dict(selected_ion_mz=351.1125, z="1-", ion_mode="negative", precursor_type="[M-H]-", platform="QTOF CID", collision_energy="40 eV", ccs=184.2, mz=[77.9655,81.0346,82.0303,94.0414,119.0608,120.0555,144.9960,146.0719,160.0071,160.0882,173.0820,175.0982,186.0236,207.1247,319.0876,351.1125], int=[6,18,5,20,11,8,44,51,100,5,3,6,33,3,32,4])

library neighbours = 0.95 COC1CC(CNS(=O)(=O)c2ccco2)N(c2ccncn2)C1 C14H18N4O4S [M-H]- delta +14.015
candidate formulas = C12H18F2N4O6 (+1.0 ppm), C15H20N4O4S (-2.1 ppm), C14H18FN6O2P (-4.3 ppm), C10H15F3N8O3 (-6.1 ppm), C12H19ClF2N6O2 (-8.0 ppm); 90 CHNOPSFCl formulas within 10 ppm
formula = C15H20N4O4S
fragments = 319.0876 C14H15N4O3S-, 186.0236 C7H8NO3S-, 160.0071 C5H6NO3S-, 146.0719 C8H8N3-, 144.9960 C5H5O3S-
rdbe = 8
smiles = COC1CC(CNS(=O)(=O)c2ccc(C)o2)N(c2ccncn2)C1
